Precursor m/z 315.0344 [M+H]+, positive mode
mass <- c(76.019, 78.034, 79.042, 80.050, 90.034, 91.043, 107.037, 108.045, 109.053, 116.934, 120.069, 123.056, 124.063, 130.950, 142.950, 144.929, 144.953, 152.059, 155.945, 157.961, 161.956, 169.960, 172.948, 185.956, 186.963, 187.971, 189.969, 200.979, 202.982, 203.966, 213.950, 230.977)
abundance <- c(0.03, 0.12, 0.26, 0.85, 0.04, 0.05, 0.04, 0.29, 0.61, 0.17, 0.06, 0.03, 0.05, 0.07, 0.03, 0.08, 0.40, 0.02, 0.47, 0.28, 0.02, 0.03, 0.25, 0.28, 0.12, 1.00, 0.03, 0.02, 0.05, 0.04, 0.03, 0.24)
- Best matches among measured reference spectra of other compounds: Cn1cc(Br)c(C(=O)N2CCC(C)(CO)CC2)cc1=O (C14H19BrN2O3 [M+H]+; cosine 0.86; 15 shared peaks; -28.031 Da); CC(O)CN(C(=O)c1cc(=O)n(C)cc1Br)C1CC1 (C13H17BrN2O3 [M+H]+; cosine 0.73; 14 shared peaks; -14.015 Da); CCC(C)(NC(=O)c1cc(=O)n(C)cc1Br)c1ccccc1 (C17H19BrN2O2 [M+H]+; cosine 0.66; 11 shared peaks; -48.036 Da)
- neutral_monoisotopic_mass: 314.0266
- Give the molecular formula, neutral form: C12H15BrN2O3
- Write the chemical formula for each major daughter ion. 187.971 C6H7BrNO+; 185.956 C6H5BrNO+; 157.961 C5H5BrN+; 155.945 C5H3BrN+; 144.953 C4H4BrN+; 109.053 C6H7NO+; 108.045 C6H6NO+; 80.050 C5H6N+
- Fragment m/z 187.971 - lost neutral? C6H9NO2
- Best-matching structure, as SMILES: c1(Br)cn(C)c(=O)cc1C(=O)NC1CCCOC1
- Proposed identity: 5-bromo-1-methyl-N-[(3S)-oxan-3-yl]-2-oxo-1,2-dihydropyridine-4-carboxamide
- Which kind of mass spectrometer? Bruker timsTOF Pro 2
- Energy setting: 60 eV
- CCS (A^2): 164.5
